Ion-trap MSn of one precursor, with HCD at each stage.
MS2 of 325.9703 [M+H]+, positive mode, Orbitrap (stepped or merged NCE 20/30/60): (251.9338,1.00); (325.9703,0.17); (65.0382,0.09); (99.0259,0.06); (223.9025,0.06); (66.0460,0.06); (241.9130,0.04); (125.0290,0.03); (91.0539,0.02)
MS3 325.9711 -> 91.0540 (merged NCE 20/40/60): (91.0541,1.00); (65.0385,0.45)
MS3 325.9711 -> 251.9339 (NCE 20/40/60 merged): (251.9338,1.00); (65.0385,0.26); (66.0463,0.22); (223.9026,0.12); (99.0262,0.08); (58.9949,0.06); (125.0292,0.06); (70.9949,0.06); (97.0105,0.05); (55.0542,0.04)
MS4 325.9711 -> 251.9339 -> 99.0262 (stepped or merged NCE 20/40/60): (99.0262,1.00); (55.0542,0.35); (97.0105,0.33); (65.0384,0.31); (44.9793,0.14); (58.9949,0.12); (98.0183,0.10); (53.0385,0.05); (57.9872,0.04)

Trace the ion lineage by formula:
C9H13INO2S+ -(C3H6O2)-> C6H7INS+
Elemental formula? C9H12INO2S. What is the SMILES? CCOC(=O)C(C)(C)c1csc(I)n1.
